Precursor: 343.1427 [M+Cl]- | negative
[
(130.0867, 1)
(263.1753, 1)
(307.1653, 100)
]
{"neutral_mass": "308.1736", "candidate_formulas": "C14H26F2N2OS (-0.3 ppm), C16H24N2O4 (-1.0 ppm), C10H25N6O3P (+2.3 ppm), C16H30ClFS (-2.5 ppm), C16H27ClF2O (+4.7 ppm); 11 CHNOPSFCl formulas within 5 ppm", "formula": "C16H24N2O4", "neutral_losses": "ClH (hydrogen chloride) to 307.1653", "rdbe": "6", "np_class": "Amino acids and Peptides; Small peptides", "name": "Bestatin", "smiles": "CC(C)CC(NC(=O)C(O)C(N)Cc1ccccc1)C(=O)O", "main_family": "Streptomycetaceae", "instrument": "Orbitrap ID-X", "collision_energy": "20% (normalized)"}
